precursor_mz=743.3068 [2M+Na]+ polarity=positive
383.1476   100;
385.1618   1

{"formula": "C21H20N4O2", "fragments": "383.1476 C21H20N4NaO2+", "instrument": "Bruker timsTOF Pro 2", "collision_energy": "stepped 20/40/60 eV", "ccs": "289.7"}
